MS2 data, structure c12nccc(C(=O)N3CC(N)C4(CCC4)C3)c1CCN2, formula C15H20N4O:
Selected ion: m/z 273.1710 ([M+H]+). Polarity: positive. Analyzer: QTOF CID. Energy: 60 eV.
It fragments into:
65.0391  0.05
92.0502  0.60
93.0459  0.03
102.0342  0.04
104.0502  0.11
117.0455  0.07
118.0534  0.10
119.0612  1.00
120.0685  0.27
129.0456  0.13
131.0608  0.04
147.0565  0.40
Ion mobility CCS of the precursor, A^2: 169.6
